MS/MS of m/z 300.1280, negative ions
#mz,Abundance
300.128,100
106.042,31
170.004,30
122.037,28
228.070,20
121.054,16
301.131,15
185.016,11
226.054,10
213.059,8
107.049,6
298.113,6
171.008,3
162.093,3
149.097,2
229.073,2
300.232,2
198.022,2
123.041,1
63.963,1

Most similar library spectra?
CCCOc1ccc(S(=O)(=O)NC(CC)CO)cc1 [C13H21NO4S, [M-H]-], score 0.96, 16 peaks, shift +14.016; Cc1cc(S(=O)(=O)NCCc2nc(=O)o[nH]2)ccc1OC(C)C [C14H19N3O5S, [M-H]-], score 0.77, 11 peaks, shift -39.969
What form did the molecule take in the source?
[M-H]-
Provide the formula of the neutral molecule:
C14H23NO4S
Exercise: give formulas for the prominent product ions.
228.070 C10H14NO3S-, 226.054 C10H12NO3S-, 213.059 C10H13O3S-, 185.016 C7H7NO3S-, 170.004 C7H6O3S-, 106.042 C7H6O-
Which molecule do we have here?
N-(1-hydroxybutan-2-yl)-3-methyl-4-propoxybenzene-1-sulfonamide
Propose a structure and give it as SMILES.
CCCOc1ccc(S(=O)(=O)NC(CC)CO)cc1C
Instrument:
Bruker timsTOF Pro 2
Energy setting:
stepped 20/40/60 eV
CCS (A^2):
175.8
